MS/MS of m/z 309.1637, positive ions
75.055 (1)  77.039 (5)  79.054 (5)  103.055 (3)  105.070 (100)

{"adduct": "[M+H]+", "neutral_mass": "308.1558", "candidate_formulas": "C16H24N2O2S (+1.9 ppm), C14H29O3PS (-3.5 ppm), C13H22F2N2O4 (+5.4 ppm), C18H25ClO2 (+6.9 ppm); 28 CHNOPSFCl formulas within 10 ppm", "formula": "C16H24N2O2S", "fragments": "105.070 C8H9+; 79.054 C6H7+; 77.039 C6H5+", "groups": "amide, thioether, benzene ring", "smiles": "Cc1ccc(CSCC(=O)NCC(=O)NC(C)(C)C)cc1", "name": "N-tert-butyl-2-(2-{[(4-methylphenyl)methyl]sulfanyl}acetamido)acetamide", "instrument": "Bruker timsTOF Pro 2", "collision_energy": "40 eV", "ccs": "172.8"}
